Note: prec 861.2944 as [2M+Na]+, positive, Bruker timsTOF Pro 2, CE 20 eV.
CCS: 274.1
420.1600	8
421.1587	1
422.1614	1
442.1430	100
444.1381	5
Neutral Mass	419.1515
Formula	C20H25N3O5S
